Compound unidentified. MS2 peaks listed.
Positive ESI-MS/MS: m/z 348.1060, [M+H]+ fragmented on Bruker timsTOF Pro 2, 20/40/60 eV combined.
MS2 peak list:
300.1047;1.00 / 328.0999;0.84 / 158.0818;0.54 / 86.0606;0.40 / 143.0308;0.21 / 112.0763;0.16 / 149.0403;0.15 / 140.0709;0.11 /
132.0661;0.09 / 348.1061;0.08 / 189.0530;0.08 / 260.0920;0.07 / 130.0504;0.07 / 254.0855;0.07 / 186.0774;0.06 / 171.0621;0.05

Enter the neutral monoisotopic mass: 347.0981. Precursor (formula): C15H17F3NO5+. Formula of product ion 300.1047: C14H16F2NO4+. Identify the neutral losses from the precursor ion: FH (hydrogen fluoride) to 328.0999. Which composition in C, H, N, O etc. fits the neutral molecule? C15H16F3NO5. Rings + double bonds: 7. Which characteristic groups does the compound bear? carboxylic acid; amide; benzene ring; morpholine; trifluoromethyl. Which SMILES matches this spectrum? C1COC(C(=O)O)CN1C(=O)C(C)Oc1ccccc1C(F)(F)F.
